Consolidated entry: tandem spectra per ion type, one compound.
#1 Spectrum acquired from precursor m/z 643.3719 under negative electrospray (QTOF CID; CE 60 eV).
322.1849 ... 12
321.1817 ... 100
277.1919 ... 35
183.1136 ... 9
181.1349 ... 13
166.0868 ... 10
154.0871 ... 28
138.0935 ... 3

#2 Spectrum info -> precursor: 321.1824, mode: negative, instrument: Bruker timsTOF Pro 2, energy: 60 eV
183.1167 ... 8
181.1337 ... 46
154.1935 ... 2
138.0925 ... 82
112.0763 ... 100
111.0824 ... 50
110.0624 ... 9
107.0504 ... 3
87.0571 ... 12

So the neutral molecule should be 322.1896 from 643.3719 as [2M-H]-; 322.1897 from 321.1824 as [M-H]-.
Q: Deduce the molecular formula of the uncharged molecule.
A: C17H26N2O4
Q: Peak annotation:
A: from the [M-H]- precursor, 181.1337 C10H17N2O-, 138.0925 C8H12NO-, 112.0763 C6H10NO-, 111.0824 C7H11O-, 87.0571 C3H7N2O-
Q: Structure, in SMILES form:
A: O=C(NC(C)C(=O)N1CCC2(CC1)CC2C(=O)O)C1CCCC1
Q: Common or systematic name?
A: 6-[2-(cyclopentylformamido)propanoyl]-6-azaspiro[2.5]octane-1-carboxylic acid
